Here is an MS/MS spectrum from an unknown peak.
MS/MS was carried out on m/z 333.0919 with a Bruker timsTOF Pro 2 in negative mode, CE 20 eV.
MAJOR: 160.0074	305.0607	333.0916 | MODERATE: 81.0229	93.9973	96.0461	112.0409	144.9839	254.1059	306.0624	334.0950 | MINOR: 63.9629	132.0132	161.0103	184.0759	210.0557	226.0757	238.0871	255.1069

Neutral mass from [M-H]-: 333.0919 + 1.0073 = 334.0992 Da.
Accurate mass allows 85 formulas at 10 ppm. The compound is C16H18N2O4S (+1.3 ppm, 9 rings plus double bonds).
My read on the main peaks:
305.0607 C14H13N2O4S-, loss of ethylene (C2H4)
160.0074 C5H6NO3S-, loss of C11H11NO
144.9839 C4H3NO3S-, loss of C12H14NO
96.0461 C5H6NO-, loss of C11H11NO3S
81.0229 C4H3NO-, loss of C12H14NO3S
Explained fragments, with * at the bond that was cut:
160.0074 *c1ccc(S(=O)(=O)NC)o1
144.9839 *NS(=O)(=O)c1ccc(*)o1
96.0461 *C(=O)NC1(*)CCC1
Everything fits CNS(=O)(=O)c1ccc(C(=O)NC2(c3ccccc3)CCC2)o1, a C16H18N2O4S molecule.
